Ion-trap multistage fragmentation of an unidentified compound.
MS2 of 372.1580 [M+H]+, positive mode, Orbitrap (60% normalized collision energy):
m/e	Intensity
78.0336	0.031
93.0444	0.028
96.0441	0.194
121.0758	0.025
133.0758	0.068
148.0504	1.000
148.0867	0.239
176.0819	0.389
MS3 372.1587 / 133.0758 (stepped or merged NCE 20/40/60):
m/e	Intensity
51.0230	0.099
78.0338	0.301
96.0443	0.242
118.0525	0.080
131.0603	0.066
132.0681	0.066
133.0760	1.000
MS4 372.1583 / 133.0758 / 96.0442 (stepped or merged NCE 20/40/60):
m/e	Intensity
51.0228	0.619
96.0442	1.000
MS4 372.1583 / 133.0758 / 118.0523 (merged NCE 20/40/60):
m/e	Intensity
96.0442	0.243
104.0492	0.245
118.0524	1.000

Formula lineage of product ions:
C19H23ClN5O+, minus C11H14ClN3O gives C8H9N2+, minus CH3 gives C7H6N2+
Formula	C19H22ClN5O
Class	Piperazines
Name	trazodone
Smiles	O=c1n(CCCN2CCN(c3cccc(Cl)c3)CC2)nc2ccccn12
